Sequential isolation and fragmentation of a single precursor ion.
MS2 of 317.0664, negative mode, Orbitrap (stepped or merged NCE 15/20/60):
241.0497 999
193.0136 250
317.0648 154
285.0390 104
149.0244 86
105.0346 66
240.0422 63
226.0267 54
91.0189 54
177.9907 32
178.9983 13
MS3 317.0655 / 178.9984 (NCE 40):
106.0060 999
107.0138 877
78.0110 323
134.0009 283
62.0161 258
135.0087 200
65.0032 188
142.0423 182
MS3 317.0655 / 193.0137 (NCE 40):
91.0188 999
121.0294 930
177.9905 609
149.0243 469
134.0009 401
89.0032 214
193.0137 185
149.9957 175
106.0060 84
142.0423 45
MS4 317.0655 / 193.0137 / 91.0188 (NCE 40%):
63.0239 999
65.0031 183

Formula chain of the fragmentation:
C16H13O7-, minus C8H10O2 gives C8H3O5-
C16H13O7-, minus C7H8O2 gives C9H5O5-, minus C3H2O4 gives C6H3O-
{"adduct": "[M-H]-", "formula": "C16H14O7", "class": "Benzophenones", "smiles": "COC(=O)c1cc(O)cc(O)c1C(=O)c1c(O)cc(C)cc1O", "name": "methyl 2-(2,6-dihydroxy-4-methylbenzoyl)-3,5-dihydroxybenzoate"}
